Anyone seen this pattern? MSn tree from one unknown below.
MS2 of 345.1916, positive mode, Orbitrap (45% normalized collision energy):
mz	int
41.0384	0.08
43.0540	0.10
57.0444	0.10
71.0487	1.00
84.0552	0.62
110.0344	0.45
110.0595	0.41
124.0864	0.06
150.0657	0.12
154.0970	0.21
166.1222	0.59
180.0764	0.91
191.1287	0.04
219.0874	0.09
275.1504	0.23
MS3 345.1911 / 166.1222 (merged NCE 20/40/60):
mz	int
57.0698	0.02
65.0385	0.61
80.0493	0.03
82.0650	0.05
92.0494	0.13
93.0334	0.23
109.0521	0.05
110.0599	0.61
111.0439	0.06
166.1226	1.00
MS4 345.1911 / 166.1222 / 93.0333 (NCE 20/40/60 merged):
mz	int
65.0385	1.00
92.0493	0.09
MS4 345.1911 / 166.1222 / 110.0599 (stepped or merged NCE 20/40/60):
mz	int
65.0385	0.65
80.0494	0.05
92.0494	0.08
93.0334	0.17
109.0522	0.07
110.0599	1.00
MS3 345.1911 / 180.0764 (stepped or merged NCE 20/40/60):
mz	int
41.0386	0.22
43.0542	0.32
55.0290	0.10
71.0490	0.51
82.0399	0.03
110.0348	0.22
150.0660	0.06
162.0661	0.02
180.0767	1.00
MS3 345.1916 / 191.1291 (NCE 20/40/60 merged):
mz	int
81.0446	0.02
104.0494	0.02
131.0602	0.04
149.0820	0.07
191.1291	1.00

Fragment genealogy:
C18H25N4O3+, minus C8H9N3O2 gives C10H16NO+, minus C4H11N gives C6H5O+
C18H25N4O3+, minus C8H9N3O2 gives C10H16NO+, minus C4H8 gives C6H8NO+
C18H25N4O3+, minus C10H15NO gives C8H10N3O2+
What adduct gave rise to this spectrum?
[M+H]+
Formula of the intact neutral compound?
C18H24N4O3
Report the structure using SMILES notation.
CCCCOc1ccc(NC(=O)Nc2cnn(C3CCOC3)c2)cc1
